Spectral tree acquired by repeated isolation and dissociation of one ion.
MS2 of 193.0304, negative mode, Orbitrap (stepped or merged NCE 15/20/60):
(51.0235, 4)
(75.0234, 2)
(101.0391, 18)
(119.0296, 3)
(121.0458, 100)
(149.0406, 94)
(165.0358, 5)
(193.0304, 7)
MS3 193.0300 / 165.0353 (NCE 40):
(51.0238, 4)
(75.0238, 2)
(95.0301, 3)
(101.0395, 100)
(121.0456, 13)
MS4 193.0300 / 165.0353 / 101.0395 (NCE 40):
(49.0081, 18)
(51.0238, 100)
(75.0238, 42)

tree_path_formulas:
C10H6FO3-, minus CO gives C9H6FO2-, minus CHFO2 gives C8H5-
{"adduct": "[M-H]-", "formula": "C10H7FO3", "smiles": "Cc1c(C(=O)O)oc2c(F)cccc12"}
